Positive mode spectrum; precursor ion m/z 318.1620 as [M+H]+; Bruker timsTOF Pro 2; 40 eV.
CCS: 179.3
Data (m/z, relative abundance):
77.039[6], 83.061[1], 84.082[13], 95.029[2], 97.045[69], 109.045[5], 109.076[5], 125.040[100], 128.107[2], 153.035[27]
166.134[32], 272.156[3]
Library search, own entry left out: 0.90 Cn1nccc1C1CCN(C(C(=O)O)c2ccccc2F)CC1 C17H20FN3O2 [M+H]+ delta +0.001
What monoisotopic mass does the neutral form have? 317.1540
Candidate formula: C17H20FN3O2
Anything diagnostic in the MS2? 109.045 = fluorobenzyl; 84.082 = tetrahydropyridinium (piperidine type)
SMILES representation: Cn1nccc1C1CCN(C(C(=O)O)c2ccc(F)cc2)CC1
